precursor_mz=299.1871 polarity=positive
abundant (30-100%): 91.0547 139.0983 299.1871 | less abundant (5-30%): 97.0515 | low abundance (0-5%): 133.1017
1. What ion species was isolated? [M+H]+
2. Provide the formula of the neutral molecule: C17H22N4O
3. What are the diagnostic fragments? 91.0547 = benzyl/tropylium
4. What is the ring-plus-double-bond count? 9
5. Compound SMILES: CCCC(C(=O)Nc1nnc2n1CCCC2)c1ccccc1
6. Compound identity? 2-phenyl-N-{5H,6H,7H,8H-[1,2,4]triazolo[4,3-a]pyridin-3-yl}pentanamide
7. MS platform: Bruker timsTOF Pro 2
8. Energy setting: 20/40/60 eV combined
9. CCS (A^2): 175.0
